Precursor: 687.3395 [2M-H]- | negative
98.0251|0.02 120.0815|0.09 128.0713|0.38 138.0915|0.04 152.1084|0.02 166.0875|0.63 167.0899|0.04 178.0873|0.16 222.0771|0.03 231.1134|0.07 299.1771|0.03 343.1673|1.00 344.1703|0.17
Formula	C19H24N2O4
Precursor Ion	C38H47N4O8-
Fragments	343.1673 C19H23N2O4-, 178.0873 C10H12NO2-, 166.0875 C9H12NO2-, 128.0713 C6H10NO2-, 120.0815 C8H10N-
Smiles	Cc1cccc(N2CC(C(=O)NC3(C(=O)O)CCCC3)CC2=O)c1C
Instrument	Bruker timsTOF Pro 2
Collision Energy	60 eV
Ccs	267.3
